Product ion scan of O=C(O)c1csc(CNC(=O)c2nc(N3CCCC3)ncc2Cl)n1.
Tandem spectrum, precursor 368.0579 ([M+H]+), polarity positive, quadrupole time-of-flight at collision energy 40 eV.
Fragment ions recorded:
98.0064 (8) <C4H4NS+>, 126.0012 (6) <C5H4NOS+>, 140.0017 (23) <C5H3ClN3+>, 180.0330 (28) <C8H7ClN3+>, 182.0486 (100) <C8H9ClN3+>, 184.0645 (7)
CCS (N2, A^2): 180.6
